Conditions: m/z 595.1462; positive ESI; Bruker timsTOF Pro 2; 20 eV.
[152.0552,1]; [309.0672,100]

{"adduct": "[2M+Na]+", "formula": "C15H14N2O2S"}
